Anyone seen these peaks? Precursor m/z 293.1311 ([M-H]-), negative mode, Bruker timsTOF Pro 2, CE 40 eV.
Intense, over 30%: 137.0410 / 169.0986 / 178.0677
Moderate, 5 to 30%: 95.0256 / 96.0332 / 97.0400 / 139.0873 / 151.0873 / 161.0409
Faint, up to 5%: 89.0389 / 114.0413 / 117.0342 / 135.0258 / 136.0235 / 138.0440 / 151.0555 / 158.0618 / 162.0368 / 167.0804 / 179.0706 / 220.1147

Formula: C15H19FN2O3
Smiles: CCC(CO)NC(=O)NC(C)c1cc2cccc(F)c2o1
